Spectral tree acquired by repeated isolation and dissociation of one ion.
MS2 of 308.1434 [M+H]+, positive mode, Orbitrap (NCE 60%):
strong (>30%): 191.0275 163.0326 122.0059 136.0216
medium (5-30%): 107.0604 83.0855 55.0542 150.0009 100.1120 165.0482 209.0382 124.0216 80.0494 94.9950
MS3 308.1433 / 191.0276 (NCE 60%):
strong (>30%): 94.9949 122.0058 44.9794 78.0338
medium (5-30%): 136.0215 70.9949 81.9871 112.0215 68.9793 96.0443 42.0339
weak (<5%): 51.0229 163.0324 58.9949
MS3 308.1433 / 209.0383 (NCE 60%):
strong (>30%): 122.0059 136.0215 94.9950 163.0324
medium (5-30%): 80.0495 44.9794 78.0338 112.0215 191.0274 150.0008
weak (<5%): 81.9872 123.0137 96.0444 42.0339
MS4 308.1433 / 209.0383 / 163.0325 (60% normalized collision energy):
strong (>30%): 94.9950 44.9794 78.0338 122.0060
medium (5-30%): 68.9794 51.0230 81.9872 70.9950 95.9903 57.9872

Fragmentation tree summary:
C15H22N3O2S+, minus C6H15NO gives C9H7N2OS+
FORMULA: C15H21N3O2S
SMILES: Cc1nc(-c2c[nH]c(C(=O)NC(C)(C)C(C)(C)O)c2)cs1
